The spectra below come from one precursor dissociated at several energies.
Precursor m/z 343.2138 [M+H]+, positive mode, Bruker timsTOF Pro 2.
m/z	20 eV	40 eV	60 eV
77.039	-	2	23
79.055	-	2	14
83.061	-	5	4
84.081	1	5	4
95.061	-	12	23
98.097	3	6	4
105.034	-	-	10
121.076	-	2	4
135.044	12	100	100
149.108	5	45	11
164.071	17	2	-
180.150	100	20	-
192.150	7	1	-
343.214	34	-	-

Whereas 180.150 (C10H18N3+) is the most intense fragment under gentle conditions, 135.044 (C8H7O2+) prevails under harsh ones.
fragments: 180.150 C10H18N3+; 164.071 C9H10NO2+; 149.108 C9H13N2+; 135.044 C8H7O2+; 95.061 C5H7N2+; 79.055 C6H7+; 77.039 C6H5+
formula: C19H26N4O2
smiles: CN1CCCC(CNCc2cccc3c2OCO3)C1c1ccnn1C
